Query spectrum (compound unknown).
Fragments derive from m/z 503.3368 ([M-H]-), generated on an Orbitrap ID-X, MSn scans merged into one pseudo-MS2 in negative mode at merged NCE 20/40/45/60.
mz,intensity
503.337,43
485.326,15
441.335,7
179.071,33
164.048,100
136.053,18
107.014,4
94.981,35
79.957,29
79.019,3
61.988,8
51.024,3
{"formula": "C30H48O6", "smiles": "CC1CCC2(C(=O)O)CCC3(C)C(=CCC4C5(C)CC(O)C(O)C(C)(CO)C5CCC43C)C2C1(C)O", "name": "Myrianthic acid", "reported_from": "Rubus coreanus, Rosa laevigata, Myrianthus arboreus, Actinidia chinensis, among others"}
